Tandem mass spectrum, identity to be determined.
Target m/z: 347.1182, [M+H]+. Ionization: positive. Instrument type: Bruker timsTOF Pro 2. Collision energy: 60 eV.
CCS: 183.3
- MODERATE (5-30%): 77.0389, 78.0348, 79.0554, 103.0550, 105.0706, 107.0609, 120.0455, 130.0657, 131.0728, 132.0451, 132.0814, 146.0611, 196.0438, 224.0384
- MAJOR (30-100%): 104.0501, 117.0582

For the [M+H]+ case the neutral comes to 347.1182 - 1.0073 = 346.1109 Da.
Mass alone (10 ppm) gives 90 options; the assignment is C16H18N4O3S, error +2.8 ppm, RDBE 10.
Fragment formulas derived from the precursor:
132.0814 C9H10N+, loss of C7H9N3O3S
132.0451 C8H6NO+, loss of C8H13N3O2S
117.0582 C8H7N+, loss of C8H12N3O3S
104.0501 C7H6N+, loss of C9H13N3O3S
77.0389 C6H5+, loss of C10H14N4O3S; phenyl
Substructure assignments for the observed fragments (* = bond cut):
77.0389 *c1cccc(*)c1
Pretty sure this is Cc1cc(C)nc(NC(=O)c2cccc(N3CCCS3(=O)=O)c2)n1 - formula checks out as C16H18N4O3S.
